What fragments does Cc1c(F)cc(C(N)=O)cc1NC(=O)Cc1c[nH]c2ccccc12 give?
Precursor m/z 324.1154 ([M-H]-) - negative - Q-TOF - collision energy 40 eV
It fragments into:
[124.057,10] "C7H7FN-"
[128.051,49] "C9H6N-"
[129.046,18] "C8H5N2-"
[149.052,100] "C8H6FN2-"
[156.045,6] "C10H6NO-"
[167.062,15]
[306.105,6] "C18H13FN3O-"
Collision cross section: 180.5
